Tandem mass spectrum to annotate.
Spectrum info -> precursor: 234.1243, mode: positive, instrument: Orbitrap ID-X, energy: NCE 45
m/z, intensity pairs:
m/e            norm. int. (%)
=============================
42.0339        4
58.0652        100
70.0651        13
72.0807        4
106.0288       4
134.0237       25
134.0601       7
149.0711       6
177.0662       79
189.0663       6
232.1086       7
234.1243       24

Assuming [M+H]+, what neutral mass results? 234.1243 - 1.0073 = 233.1170 Da.
Within 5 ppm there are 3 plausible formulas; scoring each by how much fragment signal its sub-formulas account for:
C9H16FN3O3 -2.3 ppm, 47%
C12H15N3O2 +2.6 ppm, 100%
C10H20NO3P -4.5 ppm, 47%
The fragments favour C12H15N3O2 (+2.6 ppm; RDBE 7).
Fragment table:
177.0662 C9H9N2O2+, loss of C3H7N
149.0711 C8H9N2O+, loss of C4H7NO
134.0237 C7H4NO2+, loss of C5H12N2
70.0651 C4H8N+, loss of C8H8N2O2
58.0652 C3H8N+, loss of C9H8N2O2
Compound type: Organoheterocyclic compounds > Diazinanes > Piperazines
Identity: Pardoprunox, C12H15N3O2, structure CN1CCN(c2cccc3[nH]c(=O)oc23)CC1.
